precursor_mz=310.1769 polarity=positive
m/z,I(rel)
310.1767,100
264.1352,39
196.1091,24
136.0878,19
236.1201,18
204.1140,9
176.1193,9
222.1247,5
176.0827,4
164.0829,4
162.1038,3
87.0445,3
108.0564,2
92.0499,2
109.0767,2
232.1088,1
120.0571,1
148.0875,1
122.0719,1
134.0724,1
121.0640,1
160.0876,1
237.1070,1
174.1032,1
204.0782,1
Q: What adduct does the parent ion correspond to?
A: [M+H]+
Q: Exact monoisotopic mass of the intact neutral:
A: 309.1689
Q: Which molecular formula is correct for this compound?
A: C15H23N3O4
Q: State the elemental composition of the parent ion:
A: C15H24N3O4+
Q: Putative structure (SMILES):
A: CCOC1(c2nnc3n2CCC(C(=O)OC)CC3)CCOC1
Q: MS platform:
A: Bruker timsTOF Pro 2
Q: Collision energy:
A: 20/40/60 eV combined
Q: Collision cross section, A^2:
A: 169.9
